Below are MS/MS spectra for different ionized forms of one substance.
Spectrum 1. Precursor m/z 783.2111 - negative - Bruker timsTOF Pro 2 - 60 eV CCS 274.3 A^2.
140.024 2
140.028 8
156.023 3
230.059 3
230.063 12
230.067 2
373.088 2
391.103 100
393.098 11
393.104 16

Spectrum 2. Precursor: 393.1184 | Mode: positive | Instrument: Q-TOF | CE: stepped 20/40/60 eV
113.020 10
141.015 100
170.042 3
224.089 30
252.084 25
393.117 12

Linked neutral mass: 392.1092 from 783.2111 as [2M-H]-; 392.1111 from 393.1184 as [M+H]+
Question: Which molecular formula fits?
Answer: C20H19ClF2N2O2
Question: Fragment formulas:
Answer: from the [M+H]+ precursor, 252.084 C13H12F2NO2+; 224.089 C12H12F2NO+; 141.015 C7H3F2O+; 113.020 C6H3F2+
Question: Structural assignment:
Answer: Cc1c(Cl)cccc1NC(=O)C1CCN(C(=O)c2ccc(F)cc2F)CC1
